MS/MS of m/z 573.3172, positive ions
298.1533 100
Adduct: [2M+Na]+
Neutral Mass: 275.1634
Formula: C15H21N3O2
Instrument: Bruker timsTOF Pro 2
Collision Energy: 20 eV
Ccs: 240.3
